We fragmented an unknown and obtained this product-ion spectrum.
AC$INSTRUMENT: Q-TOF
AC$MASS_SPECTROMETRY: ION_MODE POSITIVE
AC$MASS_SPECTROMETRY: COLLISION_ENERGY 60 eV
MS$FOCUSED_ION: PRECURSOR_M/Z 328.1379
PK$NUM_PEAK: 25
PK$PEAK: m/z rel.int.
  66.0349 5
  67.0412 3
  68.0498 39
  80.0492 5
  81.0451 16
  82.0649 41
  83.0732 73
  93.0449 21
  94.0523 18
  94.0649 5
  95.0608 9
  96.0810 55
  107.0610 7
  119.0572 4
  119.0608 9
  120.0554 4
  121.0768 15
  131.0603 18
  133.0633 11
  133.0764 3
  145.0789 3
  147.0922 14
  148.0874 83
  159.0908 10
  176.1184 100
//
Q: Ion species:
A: [M+H]+
Q: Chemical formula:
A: C14H16F3N5O
Q: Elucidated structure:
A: FC(F)(F)Cc1nnc(C2CCCCN2Cc2ncccn2)o1
